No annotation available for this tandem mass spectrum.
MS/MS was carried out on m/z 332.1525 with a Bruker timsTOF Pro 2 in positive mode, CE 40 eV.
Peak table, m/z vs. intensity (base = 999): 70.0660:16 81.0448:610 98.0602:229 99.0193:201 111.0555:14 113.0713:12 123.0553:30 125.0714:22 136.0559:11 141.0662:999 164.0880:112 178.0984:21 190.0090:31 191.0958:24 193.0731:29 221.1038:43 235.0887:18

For [M+H]+ the neutral molecule weighs 332.1525 - 1.0073 = 331.1452.
Of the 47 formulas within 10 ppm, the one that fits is C16H18FN5O2 (+2.3 ppm, RDBE 10).
Reading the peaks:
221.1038 C10H13N4O2+, loss of C6H6FN
164.0880 C10H11FN+, loss of C6H8N4O2
141.0662 C6H9N2O2+, loss of C10H10FN3
99.0193 C3H3N2O2+, loss of C13H16FN3
98.0602 C5H8NO+, loss of C11H11FN4O
81.0448 C4H5N2+, loss of C12H14FN3O2
Our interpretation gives 1-[1-(3-fluorophenyl)-2-oxopiperidin-3-yl]-3-[(1H-pyrazol-3-yl)methyl]urea (C16H18FN5O2): c1(N2CCCC(NC(=O)NCc3cc[nH]n3)C2=O)cccc(F)c1
